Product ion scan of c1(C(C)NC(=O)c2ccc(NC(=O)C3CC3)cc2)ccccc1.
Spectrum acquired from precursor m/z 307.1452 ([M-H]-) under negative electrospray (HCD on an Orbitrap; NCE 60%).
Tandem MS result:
- 30-100%: 92.0499 122.0240 159.0681 160.0759
- 5-30%: 41.9980 118.0291 134.0478 135.0556 203.0816 239.1180 307.1438
- 0-5%: 162.0551
